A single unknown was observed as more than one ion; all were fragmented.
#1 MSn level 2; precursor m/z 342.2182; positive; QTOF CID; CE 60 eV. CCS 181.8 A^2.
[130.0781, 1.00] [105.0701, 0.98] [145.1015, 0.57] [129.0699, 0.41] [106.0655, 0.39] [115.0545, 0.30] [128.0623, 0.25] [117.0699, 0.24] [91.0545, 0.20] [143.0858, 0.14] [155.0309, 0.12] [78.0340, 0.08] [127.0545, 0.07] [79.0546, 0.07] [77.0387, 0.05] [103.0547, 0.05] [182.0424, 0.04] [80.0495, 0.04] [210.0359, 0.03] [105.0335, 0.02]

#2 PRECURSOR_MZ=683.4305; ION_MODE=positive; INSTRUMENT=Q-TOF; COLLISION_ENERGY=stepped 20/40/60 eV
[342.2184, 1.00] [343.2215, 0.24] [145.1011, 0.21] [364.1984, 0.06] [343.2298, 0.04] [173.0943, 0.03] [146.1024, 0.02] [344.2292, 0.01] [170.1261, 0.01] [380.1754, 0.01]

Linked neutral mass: 341.2109 from 342.2182 as [M+H]+; 341.2116 from 683.4305 as [2M+H]+
Formula	C20H27N3O2
Fragments	from the [2M+H]+ precursor, 342.2184 C20H28N3O2+, 145.1011 C11H13+
Smiles	Cc1cc(C)cc(C2(C(=O)N3CCCC(N4CCNC4=O)C3)CC2)c1
